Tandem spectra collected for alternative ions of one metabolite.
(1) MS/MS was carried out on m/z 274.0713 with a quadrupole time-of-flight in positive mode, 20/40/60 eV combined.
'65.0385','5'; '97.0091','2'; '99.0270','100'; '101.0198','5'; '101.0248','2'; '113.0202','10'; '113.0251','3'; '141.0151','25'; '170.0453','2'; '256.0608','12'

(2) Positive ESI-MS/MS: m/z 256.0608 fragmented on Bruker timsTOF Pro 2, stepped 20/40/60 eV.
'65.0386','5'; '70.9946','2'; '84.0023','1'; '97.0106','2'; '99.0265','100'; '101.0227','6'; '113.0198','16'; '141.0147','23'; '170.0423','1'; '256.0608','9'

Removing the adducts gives 273.0640 from 274.0713 as [M+H]+; 273.0641 from 256.0608 as [M+H-H2O]+.
Formula: C12H13F2NO2S
Fragments: from the [M+H]+ precursor, 256.0608 C12H12F2NOS+, 141.0151 C7H3F2O+, 113.0202 C6H3F2+, 65.0385 C5H5+
Smiles: O=C(NCC1(O)CCSC1)c1cccc(F)c1F
